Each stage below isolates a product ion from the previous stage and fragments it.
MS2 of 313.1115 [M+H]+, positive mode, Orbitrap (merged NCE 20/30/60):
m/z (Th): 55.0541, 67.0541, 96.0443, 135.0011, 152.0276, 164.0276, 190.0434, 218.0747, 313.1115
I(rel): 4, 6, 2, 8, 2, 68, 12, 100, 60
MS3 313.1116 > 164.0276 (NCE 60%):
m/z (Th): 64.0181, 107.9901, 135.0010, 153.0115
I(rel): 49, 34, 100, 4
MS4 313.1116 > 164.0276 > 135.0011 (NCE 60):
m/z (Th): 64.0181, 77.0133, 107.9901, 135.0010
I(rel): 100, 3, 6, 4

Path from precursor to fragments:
C16H17N4OS+ -(C9H11NO)-> C7H6N3S+ -(CH3N)-> C6H3N2S+
{"formula": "C16H16N4OS", "smiles": "c1ccnc(OCC2CCN(c3ncnc4sccc34)C2)c1", "name": "2-[(1-{thieno[2,3-d]pyrimidin-4-yl}pyrrolidin-3-yl)methoxy]pyridine"}
